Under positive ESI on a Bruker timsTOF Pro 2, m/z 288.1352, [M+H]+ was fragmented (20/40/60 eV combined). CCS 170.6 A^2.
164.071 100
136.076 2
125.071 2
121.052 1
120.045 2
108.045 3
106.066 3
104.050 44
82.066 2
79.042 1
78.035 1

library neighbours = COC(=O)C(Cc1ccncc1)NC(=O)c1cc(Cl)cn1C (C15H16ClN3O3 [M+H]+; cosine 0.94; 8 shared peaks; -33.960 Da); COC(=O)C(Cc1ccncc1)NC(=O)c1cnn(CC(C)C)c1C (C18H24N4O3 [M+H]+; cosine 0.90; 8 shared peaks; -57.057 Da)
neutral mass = 287.1270
formula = C15H17N3O3
fragments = 164.071 C9H10NO2+, 106.066 C7H8N+, 104.050 C7H6N+
smiles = c1cc(CC(NC(=O)c2cccn2C)C(=O)OC)ccn1
